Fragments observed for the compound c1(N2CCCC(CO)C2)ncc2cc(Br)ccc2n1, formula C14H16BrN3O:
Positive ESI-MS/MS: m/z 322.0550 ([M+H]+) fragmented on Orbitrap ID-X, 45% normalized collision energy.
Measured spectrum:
-----
249.9974; 100 (C10H9BrN3+)
322.0550; 68 (C14H17BrN3O+)
304.0445; 48 (C14H15BrN3+)
235.9818; 39 (C9H7BrN3+)
276.0133; 21 (C12H11BrN3+)
261.9975; 17 (C11H9BrN3+)
223.9820; 13 (C8H7BrN3+)
81.0698; 11 (C6H9+)
79.0541; 5 (C6H7+)
290.0291; 2 (C13H13BrN3+)
-----
